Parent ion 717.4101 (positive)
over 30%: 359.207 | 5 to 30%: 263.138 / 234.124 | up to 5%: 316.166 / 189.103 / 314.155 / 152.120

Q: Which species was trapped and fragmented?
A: [2M+H]+
Q: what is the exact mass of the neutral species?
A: 358.2005
Q: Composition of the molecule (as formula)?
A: C19H26N4O3
Q: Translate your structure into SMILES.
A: C1(C(=O)N(C)Cc2occc2C)CC(=O)N(CC)C1c1cnn(C)c1C
Q: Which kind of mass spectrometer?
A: Bruker timsTOF Pro 2
Q: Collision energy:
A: 20 eV
Q: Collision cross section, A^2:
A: 274.8
